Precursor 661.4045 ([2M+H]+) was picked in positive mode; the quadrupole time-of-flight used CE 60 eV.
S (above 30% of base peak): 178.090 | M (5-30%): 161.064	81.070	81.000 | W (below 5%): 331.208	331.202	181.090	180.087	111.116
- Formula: C16H30N2O3S
- Major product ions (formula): 178.090 C7H16NO2S+, 161.064 C7H13O2S+, 111.116 C8H15+, 81.070 C6H9+, 81.000 CH5O2S+
- Calculate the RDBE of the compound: 3
- Structural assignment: CCC1CCCCC1NC(=O)NC1CCC(S(C)(=O)=O)CC1
- Substance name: 3-(2-ethylcyclohexyl)-1-[(1s,4s)-4-methanesulfonylcyclohexyl]urea
